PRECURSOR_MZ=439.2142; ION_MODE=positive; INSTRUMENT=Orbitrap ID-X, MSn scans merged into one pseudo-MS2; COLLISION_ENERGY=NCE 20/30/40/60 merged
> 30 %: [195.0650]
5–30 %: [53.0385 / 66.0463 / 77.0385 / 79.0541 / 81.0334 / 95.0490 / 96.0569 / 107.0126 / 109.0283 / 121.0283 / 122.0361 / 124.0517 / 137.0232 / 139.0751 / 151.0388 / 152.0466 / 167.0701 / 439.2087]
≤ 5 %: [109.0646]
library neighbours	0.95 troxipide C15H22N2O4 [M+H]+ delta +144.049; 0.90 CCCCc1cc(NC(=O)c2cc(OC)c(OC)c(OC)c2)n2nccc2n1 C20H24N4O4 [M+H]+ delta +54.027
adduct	[M+H]+
candidate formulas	C23H35Cl2F3 (+0.3 ppm), C27H26N4O2 (+3.1 ppm), C16H34N6O4S2 (-3.1 ppm), C15H34Cl2F2N6O2 (-4.4 ppm), C13H29F3N6O7 (+4.4 ppm); 72 CHNOPSFCl formulas within 5 ppm
formula	C27H26N4O2
fragments	77.0385 C6H5+
diagnostic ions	77.0385 = phenyl
groups	amide; methoxy; benzene ring; indole; imidazole
name	N-[1H-benzimidazol-2-yl(phenyl)methyl]-2-[1-(2-methoxyethyl)-1H-indol-3-yl]acetamide
smiles	COCCn1cc(CC(=O)NC(c2ccccc2)c2nc3ccccc3[nH]2)c2ccccc21
